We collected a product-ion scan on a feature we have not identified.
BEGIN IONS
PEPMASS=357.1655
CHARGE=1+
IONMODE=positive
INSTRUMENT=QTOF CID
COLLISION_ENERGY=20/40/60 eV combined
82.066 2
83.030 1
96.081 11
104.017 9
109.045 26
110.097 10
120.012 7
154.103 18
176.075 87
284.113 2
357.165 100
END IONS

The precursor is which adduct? [M+H]+
Looking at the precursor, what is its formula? C17H26FN2O3S+
Top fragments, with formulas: 176.075 C7H14NO2S+, 154.103 C9H13FN+, 120.012 C3H6NO2S+, 110.097 C7H12N+, 109.045 C7H6F+, 104.017 C3H6NOS+, 96.081 C6H10N+
Formula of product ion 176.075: C7H14NO2S+
What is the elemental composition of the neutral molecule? C17H25FN2O3S
Ring/double-bond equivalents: 6
Enter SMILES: Fc1cccc(CN(CC)C(=O)CN2CCS(=O)(=O)CC2(C)C)c1
